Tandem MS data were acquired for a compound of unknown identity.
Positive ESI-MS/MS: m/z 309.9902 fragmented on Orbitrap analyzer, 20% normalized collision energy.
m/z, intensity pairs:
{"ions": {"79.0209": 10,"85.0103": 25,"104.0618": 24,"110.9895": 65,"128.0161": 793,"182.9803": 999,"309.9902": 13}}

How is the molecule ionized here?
[M+H]+
Neutral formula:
C13H12BrNOS
Putative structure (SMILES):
CC(NC(=O)c1cccs1)c1ccc(Br)cc1
